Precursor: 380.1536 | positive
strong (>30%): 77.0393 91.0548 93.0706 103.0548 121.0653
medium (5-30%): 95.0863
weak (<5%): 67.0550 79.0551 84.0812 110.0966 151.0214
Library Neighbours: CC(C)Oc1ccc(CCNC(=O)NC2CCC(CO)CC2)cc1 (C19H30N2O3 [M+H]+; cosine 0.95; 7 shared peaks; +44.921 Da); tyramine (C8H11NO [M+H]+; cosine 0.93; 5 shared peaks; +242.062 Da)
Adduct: [M+H]+
Formula: C19H25NO5S
Fragments: 121.0653 C8H9O+; 103.0548 C8H7+; 77.0393 C6H5+
Rdbe: 8
Smiles: c1cc(S(=O)(=O)CC)ccc1C(C)NC(=O)C1(C(=O)O)CC2(CCC2)C1
Instrument: Bruker timsTOF Pro 2
Collision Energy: 60 eV
Ccs: 195.1
